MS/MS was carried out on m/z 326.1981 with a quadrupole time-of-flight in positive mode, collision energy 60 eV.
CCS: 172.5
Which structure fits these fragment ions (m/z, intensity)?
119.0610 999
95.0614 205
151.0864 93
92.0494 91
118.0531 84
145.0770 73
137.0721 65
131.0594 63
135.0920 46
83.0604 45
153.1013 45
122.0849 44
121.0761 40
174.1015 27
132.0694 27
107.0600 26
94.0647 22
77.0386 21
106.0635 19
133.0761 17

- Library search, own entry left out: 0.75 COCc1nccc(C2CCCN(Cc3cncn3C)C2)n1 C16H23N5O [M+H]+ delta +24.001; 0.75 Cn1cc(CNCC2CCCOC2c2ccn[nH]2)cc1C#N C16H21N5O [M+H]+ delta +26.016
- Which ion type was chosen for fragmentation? [M+H]+
- Possible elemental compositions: C18H23N5O (+1.7 ppm), C15H24FN5O2 (-1.8 ppm), C18H31NS2 (+3.2 ppm), C14H31NO5S (-4.5 ppm); 21 CHNOPSFCl formulas within 10 ppm
- Elemental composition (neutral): C18H23N5O
- Functional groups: secondary amine, benzene ring, imidazole, pyrazole
- Which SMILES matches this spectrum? Cn1nccc1C1OCCC1CNCCn1cnc2ccccc21
